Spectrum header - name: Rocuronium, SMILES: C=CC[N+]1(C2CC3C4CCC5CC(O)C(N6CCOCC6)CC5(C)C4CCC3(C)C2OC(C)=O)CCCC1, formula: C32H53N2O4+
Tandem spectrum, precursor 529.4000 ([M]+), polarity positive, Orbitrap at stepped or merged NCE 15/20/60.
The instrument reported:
70.0649 | 100
86.0599 | 13
88.0755 | 26
100.0755 | 20
105.0698 | 6
107.0854 | 7
112.1119 | 65
126.0912 | 7
142.0863 | 11
147.1168 | 7
159.1169 | 5
161.1326 | 10
358.2749 | 11
413.3177 | 7
487.3544 | 5
529.3995 | 59
